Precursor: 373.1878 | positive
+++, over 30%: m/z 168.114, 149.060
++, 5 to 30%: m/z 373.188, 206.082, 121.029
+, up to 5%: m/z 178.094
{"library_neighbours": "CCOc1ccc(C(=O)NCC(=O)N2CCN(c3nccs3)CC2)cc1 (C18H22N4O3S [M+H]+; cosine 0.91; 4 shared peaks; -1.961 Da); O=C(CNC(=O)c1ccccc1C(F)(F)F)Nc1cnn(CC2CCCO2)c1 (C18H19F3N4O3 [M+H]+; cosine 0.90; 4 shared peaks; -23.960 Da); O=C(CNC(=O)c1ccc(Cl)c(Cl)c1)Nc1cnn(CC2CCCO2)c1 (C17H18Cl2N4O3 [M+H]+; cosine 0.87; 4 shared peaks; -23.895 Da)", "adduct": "[M+H]+", "candidate_formulas": "C14H27F3N4O2S (-0.4 ppm), C19H24N4O4 (+2.1 ppm), C21H31Cl2F (+4.9 ppm), C20H25FN4S (+5.7 ppm), C19H25ClN6 (-6.4 ppm); 72 CHNOPSFCl formulas within 10 ppm", "formula": "C19H24N4O4", "rdbe": "10", "smiles": "CCOc1ccc(C(=O)NCC(=O)Nc2cnn(CC3CCCO3)c2)cc1", "name": "2-[(4-ethoxyphenyl)formamido]-N-{1-[(oxolan-2-yl)methyl]-1H-pyrazol-4-yl}acetamide", "instrument": "Bruker timsTOF Pro 2", "collision_energy": "20 eV", "ccs": "204.0"}
